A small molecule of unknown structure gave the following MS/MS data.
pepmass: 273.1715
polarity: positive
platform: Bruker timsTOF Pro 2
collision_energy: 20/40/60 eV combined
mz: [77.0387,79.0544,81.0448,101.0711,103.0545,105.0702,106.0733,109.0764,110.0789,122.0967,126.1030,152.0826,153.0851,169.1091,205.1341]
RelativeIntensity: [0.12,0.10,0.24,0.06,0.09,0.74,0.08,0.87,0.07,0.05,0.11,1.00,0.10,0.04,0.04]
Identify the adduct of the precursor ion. [M+H]+. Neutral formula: C15H20N4O. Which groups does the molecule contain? urea; benzene ring; pyrazole. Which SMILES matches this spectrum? CC(NC(=O)NCCCn1cccn1)c1ccccc1. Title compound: 1-(1-phenylethyl)-3-[3-(1H-pyrazol-1-yl)propyl]urea.
